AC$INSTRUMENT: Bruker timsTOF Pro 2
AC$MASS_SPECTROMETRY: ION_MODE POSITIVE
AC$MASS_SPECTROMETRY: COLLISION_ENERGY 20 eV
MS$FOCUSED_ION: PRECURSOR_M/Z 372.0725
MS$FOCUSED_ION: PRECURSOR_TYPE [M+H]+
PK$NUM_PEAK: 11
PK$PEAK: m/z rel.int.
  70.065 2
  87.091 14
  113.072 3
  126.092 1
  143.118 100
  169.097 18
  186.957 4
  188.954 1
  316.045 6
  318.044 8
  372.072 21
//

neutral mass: 371.0645
formula: C15H19BrFN3O2
diagnostic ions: 70.065 = pyrrolinium (proline/pyrrolidine immonium)
smiles: CCC(=O)N1CCC(NC(=O)NCc2ccc(Br)c(F)c2)C1
